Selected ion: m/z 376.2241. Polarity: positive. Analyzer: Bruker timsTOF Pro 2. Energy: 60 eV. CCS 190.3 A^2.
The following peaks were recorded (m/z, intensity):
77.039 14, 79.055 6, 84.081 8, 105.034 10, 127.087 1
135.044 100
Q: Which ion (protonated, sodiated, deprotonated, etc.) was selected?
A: [M+H]+
Q: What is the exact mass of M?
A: 375.2158
Q: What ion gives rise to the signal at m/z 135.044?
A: C8H7O2+
Q: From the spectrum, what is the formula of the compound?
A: C20H29N3O4
Q: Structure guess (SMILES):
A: C1CN(C(=O)C(CC)CC)CCC1NC(=O)NCc1ccc2c(c1)OCO2
Q: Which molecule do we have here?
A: 3-[(1,3-dioxaindan-5-yl)methyl]-1-[1-(2-ethylbutanoyl)piperidin-4-yl]urea
